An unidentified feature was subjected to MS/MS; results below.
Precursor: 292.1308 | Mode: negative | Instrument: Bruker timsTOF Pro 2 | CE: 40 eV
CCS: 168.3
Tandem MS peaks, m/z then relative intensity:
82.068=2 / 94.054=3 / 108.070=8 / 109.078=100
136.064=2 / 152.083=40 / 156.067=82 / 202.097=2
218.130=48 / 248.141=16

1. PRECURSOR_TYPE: [M-H]-
2. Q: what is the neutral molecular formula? C14H19N3O4
3. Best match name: rac-(3aR,6aR)-5-[2-(propan-2-yl)-1H-imidazole-4-carbonyl]-hexahydro-1H-furo[3,4-c]pyrrole-3a-carboxylic acid
4. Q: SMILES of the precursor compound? CC(C)c1nc(C(=O)N2CC3COCC3(C(=O)O)C2)c[nH]1
